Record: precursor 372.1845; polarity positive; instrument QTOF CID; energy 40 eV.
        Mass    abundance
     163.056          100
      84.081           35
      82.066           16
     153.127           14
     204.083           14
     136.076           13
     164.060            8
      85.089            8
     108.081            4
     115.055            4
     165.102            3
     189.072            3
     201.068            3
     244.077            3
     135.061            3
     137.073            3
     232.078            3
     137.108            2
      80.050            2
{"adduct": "[M+H]+", "formula": "C19H22FN5O2", "smiles": "Cc1c(CNC(=O)c2nnn(C3CCNCC3)c2C)oc2ccc(F)cc12", "name": "N-[(5-fluoro-3-methyl-1-benzofuran-2-yl)methyl]-5-methyl-1-(piperidin-4-yl)-1H-1,2,3-triazole-4-carboxamide"}
